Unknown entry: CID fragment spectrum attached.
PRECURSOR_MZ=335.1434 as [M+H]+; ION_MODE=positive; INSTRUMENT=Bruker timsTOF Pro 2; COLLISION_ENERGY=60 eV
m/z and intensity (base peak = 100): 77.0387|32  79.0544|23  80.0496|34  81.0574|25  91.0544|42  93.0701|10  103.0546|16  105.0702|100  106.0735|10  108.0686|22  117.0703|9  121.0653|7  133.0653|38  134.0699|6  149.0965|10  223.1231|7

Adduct [M+H]+ -> M = 335.1434 - 1.0073 = 334.1361 Da
Of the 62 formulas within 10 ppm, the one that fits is C17H22N2O3S (+3.0 ppm, RDBE 8).
Going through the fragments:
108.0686 C6H8N2+, loss of C11H15O3S
105.0702 C8H9+, loss of C9H14N2O3S
103.0546 C8H7+, loss of C9H16N2O3S
93.0701 C7H9+, loss of C10H14N2O3S
91.0544 C7H7+, loss of C10H16N2O3S; benzyl/tropylium
80.0496 C5H6N+, loss of C12H17NO3S
77.0387 C6H5+, loss of C11H18N2O3S; phenyl
Bond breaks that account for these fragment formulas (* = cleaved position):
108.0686 *Nc1cccc(C)n1
80.0496 *c1cccc(*)n1
Assigned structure COc1cc(C)c(C(C)C)cc1S(=O)(=O)Nc1cccc(C)n1; molecular formula C17H22N2O3S.
